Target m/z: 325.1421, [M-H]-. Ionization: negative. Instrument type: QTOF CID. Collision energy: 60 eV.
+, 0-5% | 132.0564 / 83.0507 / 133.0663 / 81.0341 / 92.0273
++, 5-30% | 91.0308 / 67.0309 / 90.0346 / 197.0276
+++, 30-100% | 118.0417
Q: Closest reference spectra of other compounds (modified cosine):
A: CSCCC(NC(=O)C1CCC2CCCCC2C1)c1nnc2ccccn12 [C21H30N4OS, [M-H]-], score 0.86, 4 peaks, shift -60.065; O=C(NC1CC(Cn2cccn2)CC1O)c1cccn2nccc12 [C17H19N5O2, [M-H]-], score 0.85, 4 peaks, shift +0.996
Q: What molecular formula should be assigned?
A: C16H18N6O2
Q: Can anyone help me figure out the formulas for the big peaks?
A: 118.0417 C6H4N3-, 91.0308 C5H3N2-, 67.0309 C3H3N2-
Q: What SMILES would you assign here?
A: O=C(NC1CC(Cn2cccn2)CC1O)c1ccc2ncnn2c1
